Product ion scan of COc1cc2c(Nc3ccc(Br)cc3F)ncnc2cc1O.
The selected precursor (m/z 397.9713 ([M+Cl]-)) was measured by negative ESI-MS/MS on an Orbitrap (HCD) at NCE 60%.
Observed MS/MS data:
strong (>30%): 78.9187 [Br-] 326.9660
medium (5-30%): 247.0393 [C14H5N3O2-] 262.0627 [C15H8N3O2-] 298.9709
weak (<5%): 219.0444
